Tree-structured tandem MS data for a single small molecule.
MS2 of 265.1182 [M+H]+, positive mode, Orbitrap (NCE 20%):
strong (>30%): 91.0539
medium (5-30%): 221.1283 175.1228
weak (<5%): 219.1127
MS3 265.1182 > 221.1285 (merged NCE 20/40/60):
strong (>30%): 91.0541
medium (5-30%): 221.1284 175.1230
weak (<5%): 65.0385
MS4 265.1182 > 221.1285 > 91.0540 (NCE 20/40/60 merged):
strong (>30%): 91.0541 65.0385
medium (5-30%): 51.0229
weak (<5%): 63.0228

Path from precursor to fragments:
C13H17N2O4+ -(CO2)-> C12H17N2O2+ -(C5H10N2O2)-> C7H7+
Formula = C13H16N2O4
Smiles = O=C(O)C1CN(C(=O)OCc2ccccc2)CCN1
